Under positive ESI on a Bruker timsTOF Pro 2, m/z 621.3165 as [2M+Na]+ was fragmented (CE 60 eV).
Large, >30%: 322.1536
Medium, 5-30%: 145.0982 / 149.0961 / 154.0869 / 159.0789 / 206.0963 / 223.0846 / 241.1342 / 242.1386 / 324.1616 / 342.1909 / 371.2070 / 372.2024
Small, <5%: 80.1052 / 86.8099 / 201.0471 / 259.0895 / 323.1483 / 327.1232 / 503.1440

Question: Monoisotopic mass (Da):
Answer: 299.1634
Question: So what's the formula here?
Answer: C17H21N3O2
Question: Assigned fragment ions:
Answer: 322.1536 C17H21N3NaO2+; 241.1342 C15H17N2O+; 223.0846 C12H12N2NaO+
Question: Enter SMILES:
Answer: CC(=O)NC(C)(C)c1noc(-c2ccc3c(c2)CCCC3)n1
